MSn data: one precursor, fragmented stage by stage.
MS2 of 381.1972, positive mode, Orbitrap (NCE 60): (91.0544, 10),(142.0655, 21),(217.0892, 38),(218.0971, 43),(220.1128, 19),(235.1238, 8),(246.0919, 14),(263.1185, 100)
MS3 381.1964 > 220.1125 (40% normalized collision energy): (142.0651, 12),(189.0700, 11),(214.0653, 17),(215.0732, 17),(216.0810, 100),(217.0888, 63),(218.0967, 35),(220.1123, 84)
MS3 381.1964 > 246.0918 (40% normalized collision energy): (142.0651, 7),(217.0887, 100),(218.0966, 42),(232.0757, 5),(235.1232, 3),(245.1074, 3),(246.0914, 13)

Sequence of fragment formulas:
C26H25N2O+ -(C10H11NO)-> C16H14N+
C26H25N2O+ -(C9H13N)-> C17H12NO+
Adduct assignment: [M+H]+. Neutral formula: C26H24N2O. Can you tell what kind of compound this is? Organoheterocyclic compounds > Quinolines and derivatives > Phenylquinolines. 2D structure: CCC(NC(=O)c1c(C)c(-c2ccccc2)nc2ccccc12)c1ccccc1.
